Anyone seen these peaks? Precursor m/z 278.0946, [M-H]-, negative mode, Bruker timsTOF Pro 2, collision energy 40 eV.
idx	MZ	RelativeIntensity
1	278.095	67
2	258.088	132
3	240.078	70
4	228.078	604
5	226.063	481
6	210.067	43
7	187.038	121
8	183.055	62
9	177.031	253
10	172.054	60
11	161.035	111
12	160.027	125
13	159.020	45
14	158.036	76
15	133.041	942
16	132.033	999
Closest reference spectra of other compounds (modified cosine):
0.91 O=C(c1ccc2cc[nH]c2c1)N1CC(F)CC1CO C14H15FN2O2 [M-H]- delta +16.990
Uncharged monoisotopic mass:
279.1019
What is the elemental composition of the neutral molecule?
C13H14FN3O3
What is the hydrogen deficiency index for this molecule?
8
Translate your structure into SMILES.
c12cc(C(=O)N3CC(F)CC3CO)ccc1[nH]c(=O)[nH]2
